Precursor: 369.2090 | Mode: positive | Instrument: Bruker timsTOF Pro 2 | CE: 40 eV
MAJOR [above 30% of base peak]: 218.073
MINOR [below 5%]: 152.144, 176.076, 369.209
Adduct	[M+H]+
Neutral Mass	368.2012
Formula	C21H25FN4O
Smiles	C1CCN(C(=O)NCc2ccc(-n3ccnc3)c(F)c2)CC12CC=CCC2
